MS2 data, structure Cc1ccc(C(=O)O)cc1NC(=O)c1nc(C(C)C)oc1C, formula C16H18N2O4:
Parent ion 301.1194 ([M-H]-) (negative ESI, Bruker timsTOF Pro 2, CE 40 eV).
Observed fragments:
mz,intensity
214.074,5
213.067,9
167.082,37
150.056,3
132.046,11
124.077,9
122.059,2
108.046,4
106.066,100
86.061,6
82.030,8
80.051,8
